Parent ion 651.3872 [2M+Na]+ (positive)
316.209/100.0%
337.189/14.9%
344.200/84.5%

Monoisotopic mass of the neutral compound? 314.1994. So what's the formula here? C19H26N2O2. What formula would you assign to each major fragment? 337.189 C19H26N2NaO2+. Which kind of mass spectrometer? Bruker timsTOF Pro 2. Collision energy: 20 eV. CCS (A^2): 245.3.
